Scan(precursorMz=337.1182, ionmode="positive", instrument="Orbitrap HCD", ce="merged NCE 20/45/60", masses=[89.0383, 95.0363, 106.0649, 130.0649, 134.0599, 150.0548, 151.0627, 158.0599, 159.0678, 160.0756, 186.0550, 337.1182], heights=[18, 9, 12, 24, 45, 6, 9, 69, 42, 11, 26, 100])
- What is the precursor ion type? [M+H]+
- Molecular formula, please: C19H16N2O4
- Which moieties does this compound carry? amide; benzene ring; pyridine
- Proposed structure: Cn1c(=O)cc(C(=O)Nc2ccc3c(c2)OCCO3)c2ccccc21
- What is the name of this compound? CeMMEC13
